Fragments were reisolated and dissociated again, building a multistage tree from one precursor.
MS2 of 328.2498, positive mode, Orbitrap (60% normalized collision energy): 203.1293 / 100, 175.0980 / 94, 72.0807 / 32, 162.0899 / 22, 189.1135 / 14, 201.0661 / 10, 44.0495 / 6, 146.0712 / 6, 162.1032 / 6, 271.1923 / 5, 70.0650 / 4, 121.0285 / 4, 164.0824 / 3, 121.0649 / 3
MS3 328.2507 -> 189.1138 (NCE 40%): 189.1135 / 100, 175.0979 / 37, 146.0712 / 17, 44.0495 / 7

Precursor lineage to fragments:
C19H30N5+ -(C9H17N)-> C10H13N4+
1. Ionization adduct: [M+H]+
2. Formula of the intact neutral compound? C19H29N5
3. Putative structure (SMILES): C1(n2c(C)c(C)c3c(N4CCCN(C)CC4)ncnc32)CCCC1
